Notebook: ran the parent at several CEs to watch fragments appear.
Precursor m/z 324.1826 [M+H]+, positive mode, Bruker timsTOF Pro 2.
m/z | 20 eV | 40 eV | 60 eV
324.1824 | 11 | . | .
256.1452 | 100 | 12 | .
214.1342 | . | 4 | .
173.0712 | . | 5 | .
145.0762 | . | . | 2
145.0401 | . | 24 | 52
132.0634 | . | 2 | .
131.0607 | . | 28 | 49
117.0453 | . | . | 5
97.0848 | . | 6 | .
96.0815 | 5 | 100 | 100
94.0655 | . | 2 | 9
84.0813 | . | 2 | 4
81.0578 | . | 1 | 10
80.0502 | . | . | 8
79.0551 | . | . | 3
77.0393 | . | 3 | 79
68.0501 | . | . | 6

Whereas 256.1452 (C15H18N3O+) is the most intense fragment under gentle conditions, 96.0815 (C6H10N+) prevails under harsh ones.
fragments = 256.1452 C15H18N3O+, 145.0401 C8H5N2O+, 131.0607 C8H7N2+, 96.0815 C6H10N+, 77.0393 C6H5+
formula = C18H21N5O
smiles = c1ccc(-c2noc(CCN3CCCC(n4ccnc4)C3)n2)cc1
name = 3-(1H-imidazol-1-yl)-1-[2-(3-phenyl-1,2,4-oxadiazol-5-yl)ethyl]piperidine
